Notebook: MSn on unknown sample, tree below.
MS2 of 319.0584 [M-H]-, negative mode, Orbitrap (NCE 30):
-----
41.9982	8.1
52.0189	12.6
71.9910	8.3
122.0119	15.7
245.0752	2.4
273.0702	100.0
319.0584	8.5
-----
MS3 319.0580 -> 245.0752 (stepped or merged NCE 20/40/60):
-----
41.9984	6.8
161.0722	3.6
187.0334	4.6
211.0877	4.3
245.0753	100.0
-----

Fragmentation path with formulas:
C15H15N2O2S2- -(C2H2OS)-> C13H13N2OS-
Question: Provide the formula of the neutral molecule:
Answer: C15H16N2O2S2
Question: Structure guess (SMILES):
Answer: O=C(Nc1onc2c1CSC2)C1(c2cccs2)CCCC1
